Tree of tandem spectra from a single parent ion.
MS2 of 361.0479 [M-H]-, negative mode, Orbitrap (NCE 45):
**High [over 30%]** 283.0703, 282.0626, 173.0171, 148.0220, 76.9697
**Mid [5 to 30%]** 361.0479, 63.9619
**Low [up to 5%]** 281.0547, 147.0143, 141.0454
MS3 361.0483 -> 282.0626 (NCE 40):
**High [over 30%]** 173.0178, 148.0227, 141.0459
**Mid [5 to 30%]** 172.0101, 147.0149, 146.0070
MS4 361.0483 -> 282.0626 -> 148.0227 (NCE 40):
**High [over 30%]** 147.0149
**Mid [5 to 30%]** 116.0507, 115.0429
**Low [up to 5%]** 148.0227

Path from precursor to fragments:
C17H14FN2O2S2- -(CH3O2S)-> C16H11FN2S-
{"formula": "C17H15FN2O2S2", "smiles": "c1cc(F)ccc1Cc1nc(-c2ccc(NS(C)(=O)=O)cc2)cs1"}
